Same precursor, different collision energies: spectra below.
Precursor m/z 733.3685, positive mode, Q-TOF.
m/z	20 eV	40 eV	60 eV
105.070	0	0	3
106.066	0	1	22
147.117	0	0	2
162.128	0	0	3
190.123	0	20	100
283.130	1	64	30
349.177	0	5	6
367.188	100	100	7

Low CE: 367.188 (C19H23N6O2+) most intense. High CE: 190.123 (C12H16NO+) most intense.
Adduct: [2M+H]+
Fragments: 367.188 C19H23N6O2+; 283.130 C14H15N6O+; 190.123 C12H16NO+; 106.066 C7H8N+
Formula: C19H22N6O2
Smiles: n1c(C(=O)NCc2cccc(NC(=O)C(C)CC)c2)nc2nccc(C)n12
Name: 7-methyl-N-{[3-(2-methylbutanamido)phenyl]methyl}-[1,2,4]triazolo[1,5-a]pyrimidine-2-carboxamide
